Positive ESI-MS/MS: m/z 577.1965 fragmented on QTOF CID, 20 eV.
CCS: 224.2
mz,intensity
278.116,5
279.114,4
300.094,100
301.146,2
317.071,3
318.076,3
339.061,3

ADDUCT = [2M+Na]+
FORMULA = C14H13F2N3O
PRECURSOR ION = C28H26F4N6NaO2+
